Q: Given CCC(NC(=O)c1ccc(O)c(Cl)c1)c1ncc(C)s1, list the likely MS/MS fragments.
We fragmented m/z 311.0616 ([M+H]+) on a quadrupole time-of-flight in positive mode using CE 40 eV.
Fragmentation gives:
(73.0114,6);
(99.0002,7);
(112.0221,15);
(126.9953,7);
(140.0533,100);
(154.9898,61)
CCS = 171.9
